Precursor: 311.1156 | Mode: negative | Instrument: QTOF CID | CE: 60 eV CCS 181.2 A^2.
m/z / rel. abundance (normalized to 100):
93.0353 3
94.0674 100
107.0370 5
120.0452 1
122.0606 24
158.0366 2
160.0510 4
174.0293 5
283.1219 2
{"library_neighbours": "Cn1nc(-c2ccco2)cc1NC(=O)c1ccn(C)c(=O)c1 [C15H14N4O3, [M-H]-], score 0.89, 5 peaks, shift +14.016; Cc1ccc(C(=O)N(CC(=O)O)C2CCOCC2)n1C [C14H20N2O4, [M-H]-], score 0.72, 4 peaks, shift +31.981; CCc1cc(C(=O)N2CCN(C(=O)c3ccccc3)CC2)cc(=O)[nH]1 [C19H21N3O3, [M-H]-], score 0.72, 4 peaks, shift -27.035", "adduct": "[M-H]-", "neutral_mass": "312.1222", "candidate_formulas": "C16H16N4O3 (+2.0 ppm), C16H24O2S2 (+3.5 ppm), C11H22F2N4S2 (-8.1 ppm); 42 CHNOPSFCl formulas within 10 ppm", "formula": "C16H16N4O3", "smiles": "CCc1cc(C(=O)Nc2cc(-c3ccco3)nn2C)cc(=O)[nH]1"}
